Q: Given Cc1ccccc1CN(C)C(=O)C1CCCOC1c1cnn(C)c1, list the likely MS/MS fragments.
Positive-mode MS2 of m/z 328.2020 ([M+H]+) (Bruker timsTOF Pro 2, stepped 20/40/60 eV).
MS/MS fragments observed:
77.040 0.05 <C6H5+>; 79.055 0.06 <C6H7+>; 95.061 0.03 <C5H7N2+>; 103.055 0.05 <C8H7+>; 105.071 0.75 <C8H9+>; 135.093 0.02 <C8H11N2+>; 271.181 0.03; 328.203 1.00 <C19H26N3O2+>
Collision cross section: 175.1
